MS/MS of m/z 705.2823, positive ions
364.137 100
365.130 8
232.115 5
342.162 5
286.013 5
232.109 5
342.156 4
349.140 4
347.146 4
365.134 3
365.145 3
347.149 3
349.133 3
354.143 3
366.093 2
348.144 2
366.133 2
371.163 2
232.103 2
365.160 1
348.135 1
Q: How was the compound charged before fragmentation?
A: [2M+Na]+
Q: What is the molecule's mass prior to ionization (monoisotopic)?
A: 341.1463
Q: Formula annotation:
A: C15H18F3N5O
Q: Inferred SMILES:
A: FC(F)(F)c1cc(C2CCCN(Cc3nnc(C4CC4)o3)C2)n[nH]1
Q: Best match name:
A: 1-[(5-cyclopropyl-1,3,4-oxadiazol-2-yl)methyl]-3-[5-(trifluoromethyl)-1H-pyrazol-3-yl]piperidine
Q: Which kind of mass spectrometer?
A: Bruker timsTOF Pro 2
Q: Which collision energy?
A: 40 eV
Q: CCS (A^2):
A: 245.6
